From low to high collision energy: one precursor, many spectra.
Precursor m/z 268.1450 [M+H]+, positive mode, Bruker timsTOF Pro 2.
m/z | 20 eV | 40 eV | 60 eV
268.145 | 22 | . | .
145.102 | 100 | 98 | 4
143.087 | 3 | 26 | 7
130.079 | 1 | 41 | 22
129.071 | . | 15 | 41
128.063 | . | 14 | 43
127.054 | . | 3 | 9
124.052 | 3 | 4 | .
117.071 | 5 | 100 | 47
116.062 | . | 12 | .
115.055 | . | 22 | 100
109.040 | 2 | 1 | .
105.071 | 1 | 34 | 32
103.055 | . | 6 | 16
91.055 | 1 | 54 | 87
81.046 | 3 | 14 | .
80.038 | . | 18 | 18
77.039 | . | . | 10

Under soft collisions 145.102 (C11H13+) leads; under hard collisions 115.055 (C9H7+) leads.
What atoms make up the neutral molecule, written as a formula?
C16H17N3O
Output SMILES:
O=C(NCC1CCCc2ccccc21)c1cnccn1
